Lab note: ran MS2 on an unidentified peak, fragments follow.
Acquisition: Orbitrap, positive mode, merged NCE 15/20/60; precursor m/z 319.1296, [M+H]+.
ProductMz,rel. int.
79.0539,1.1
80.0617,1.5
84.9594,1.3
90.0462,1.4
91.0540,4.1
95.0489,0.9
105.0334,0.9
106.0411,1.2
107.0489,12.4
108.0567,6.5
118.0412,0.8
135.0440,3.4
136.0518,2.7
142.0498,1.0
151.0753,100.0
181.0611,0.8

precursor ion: C16H19N2O5+
diagnostic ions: 107.0489 = hydroxybenzyl, 91.0540 = benzyl/tropylium
formula: C16H18N2O5
rdbe: 9
smiles: COc1ccc(CNC(=O)c2cc(=O)c(OC)c[nH]2)cc1OC
